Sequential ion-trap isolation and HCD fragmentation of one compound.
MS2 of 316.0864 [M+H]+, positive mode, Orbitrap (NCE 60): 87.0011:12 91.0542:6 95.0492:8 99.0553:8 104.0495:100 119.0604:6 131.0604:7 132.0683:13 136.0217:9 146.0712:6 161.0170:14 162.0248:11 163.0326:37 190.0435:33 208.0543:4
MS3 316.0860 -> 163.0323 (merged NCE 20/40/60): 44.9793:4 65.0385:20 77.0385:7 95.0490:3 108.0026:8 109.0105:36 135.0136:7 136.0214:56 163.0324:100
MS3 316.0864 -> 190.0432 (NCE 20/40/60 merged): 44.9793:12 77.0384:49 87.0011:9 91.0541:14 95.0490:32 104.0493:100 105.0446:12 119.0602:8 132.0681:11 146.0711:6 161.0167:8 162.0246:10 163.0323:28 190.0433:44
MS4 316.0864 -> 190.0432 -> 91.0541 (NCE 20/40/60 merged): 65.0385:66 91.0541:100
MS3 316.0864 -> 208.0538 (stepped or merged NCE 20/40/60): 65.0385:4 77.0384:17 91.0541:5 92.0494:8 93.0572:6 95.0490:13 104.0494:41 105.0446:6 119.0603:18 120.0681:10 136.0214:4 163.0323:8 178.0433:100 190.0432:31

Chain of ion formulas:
C14H14N5O2S+ -(C5H6N2O2)-> C9H8N3S+
Formula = C14H13N5O2S
Smiles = Cc1cc(NC(=O)CSc2ncnn2-c2ccccc2)no1
